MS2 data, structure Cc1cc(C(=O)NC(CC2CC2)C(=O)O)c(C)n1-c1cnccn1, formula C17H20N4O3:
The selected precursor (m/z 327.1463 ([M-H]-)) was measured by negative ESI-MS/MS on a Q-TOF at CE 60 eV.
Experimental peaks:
strong (>30%): 94.041 130.053 145.078 172.087 183.043 198.068
medium (5-30%): 79.031 92.048 93.046 117.044 118.044 143.062 145.074 146.048 146.074 157.063 157.066 171.080 172.094 184.053
